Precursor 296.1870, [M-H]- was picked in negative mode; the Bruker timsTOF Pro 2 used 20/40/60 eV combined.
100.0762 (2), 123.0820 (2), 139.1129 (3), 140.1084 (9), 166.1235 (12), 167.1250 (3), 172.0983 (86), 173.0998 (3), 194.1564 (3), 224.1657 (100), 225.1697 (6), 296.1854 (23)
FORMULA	C16H27NO4
FRAGMENTS	224.1657 C13H22NO2-; 194.1564 C12H20NO-; 172.0983 C8H14NO3-; 166.1235 C10H16NO-; 140.1084 C8H14NO-
NAME	3-[2-cyclohexyl-N-(oxan-4-yl)acetamido]propanoic acid
SMILES	O=C(O)CCN(C(=O)CC1CCCCC1)C1CCOCC1
